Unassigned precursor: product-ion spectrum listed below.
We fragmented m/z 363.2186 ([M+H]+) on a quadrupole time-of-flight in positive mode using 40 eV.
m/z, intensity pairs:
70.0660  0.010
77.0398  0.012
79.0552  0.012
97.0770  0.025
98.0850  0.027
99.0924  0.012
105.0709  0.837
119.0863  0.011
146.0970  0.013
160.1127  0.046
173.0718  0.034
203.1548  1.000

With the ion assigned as [M+H]+, the free molecule has mass 363.2186 - 1.0073 = 362.2113.
Taking C22H26N4O from the 37 candidates at 10 ppm (+1.8 ppm error, RDBE 12).
Annotated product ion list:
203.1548 C13H19N2+, loss of C9H8N2O
173.0718 C10H9N2O+, loss of C12H18N2
160.1127 C11H14N+, loss of C11H13N3O
105.0709 C8H9+, loss of C14H18N4O
Parts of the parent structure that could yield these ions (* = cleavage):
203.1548 *CN1CCN(Cc2ccccc2C)CC1
173.0718 *CCc1nc2ccccc2c(=O)[nH]1
105.0709 *Cc1ccccc1C
The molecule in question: 2-(2-{4-[(2-methylphenyl)methyl]piperazin-1-yl}ethyl)-3,4-dihydroquinazolin-4-one (C22H26N4O), SMILES C(CN1CCN(Cc2ccccc2C)CC1)c1nc2ccccc2c(=O)[nH]1.
Similar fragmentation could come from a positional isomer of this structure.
